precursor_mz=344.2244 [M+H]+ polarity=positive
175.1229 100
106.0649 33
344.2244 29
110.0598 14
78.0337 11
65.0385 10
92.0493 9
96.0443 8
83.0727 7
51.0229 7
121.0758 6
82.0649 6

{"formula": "C19H26FN5", "smiles": "CC(C)c1ncnc(N(C)C2CCCN(Cc3ccccn3)C2)c1F", "instrument": "Orbitrap ID-X, MSn scans merged into one pseudo-MS2", "collision_energy": "merged NCE 20/30/40/60"}
